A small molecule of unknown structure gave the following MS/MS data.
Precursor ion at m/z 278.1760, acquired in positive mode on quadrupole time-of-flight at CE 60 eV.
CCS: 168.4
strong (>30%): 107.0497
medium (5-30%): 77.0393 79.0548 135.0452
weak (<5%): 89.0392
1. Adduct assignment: [M+H]+
2. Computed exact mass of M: 277.1678
3. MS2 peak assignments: 135.0452 C8H7O2+, 107.0497 C7H7O+, 77.0393 C6H5+
4. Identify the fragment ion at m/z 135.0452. C8H7O2+
5. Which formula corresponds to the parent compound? C16H23NO3
6. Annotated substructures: carboxylic acid, tertiary amine, benzene ring, piperidine
7. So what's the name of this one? 4-{[3-(propan-2-yloxy)piperidin-1-yl]methyl}benzoic acid
8. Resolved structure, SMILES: C1CC(OC(C)C)CN(Cc2ccc(C(=O)O)cc2)C1
